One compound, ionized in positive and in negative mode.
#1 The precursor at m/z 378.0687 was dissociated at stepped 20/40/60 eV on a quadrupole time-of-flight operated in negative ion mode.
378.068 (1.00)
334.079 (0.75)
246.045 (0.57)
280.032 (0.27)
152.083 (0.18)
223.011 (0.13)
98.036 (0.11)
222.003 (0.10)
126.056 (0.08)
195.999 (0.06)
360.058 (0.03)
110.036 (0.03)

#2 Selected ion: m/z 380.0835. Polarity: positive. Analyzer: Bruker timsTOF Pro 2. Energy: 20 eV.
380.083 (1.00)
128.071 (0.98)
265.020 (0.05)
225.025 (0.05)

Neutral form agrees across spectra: 379.0760 from 378.0687 as [M-H]-, 379.0762 from 380.0835 as [M+H]+.
FORMULA: C17H18ClN3O3S
FRAGMENTS: from the [M+H]+ precursor, 265.020 C12H10ClN2OS+, 225.025 C10H10ClN2S+, 128.071 C6H10NO2+
SMILES: Cc1sc(NC(=O)CN2CCC(C(=O)O)C2)nc1-c1ccc(Cl)cc1
